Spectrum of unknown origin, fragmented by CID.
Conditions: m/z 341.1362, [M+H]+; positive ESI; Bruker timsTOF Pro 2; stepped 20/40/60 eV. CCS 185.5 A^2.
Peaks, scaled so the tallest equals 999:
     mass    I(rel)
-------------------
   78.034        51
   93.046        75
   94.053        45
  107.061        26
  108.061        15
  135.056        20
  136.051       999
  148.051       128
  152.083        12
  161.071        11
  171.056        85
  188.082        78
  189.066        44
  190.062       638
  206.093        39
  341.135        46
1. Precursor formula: C16H17N6O3+
2. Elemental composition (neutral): C16H16N6O3
3. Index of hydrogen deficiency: 12
4. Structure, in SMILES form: n12ccccc1nn(CCC(=O)Nc1ccc(NC(N)=O)cc1)c2=O
